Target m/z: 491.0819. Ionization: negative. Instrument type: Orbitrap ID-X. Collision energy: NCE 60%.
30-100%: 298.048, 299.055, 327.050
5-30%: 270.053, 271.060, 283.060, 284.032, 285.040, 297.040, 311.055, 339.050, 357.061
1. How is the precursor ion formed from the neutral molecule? [M-H]-
2. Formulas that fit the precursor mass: C12H26ClN8O5PS2 (-0.4 ppm), C16H16ClF3N8O5 (+1.5 ppm), C22H20O13 (-2.5 ppm), C22H11F3N8O3 (-2.9 ppm), C20H27ClFN2O3PS2 (+3.8 ppm); 273 CHNOPSFCl formulas within 5 ppm
3. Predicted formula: C22H20O13
4. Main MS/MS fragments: 327.050 C17H11O7-, 299.055 C16H11O6-, 298.048 C16H10O6-
5. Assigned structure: Cc1c(C(=O)O)c(O)cc2c1C(=O)c1c(O)c(C3OC(CO)C(O)C(O)C3O)c(O)c(O)c1C2=O
6. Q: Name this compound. Carminic acid
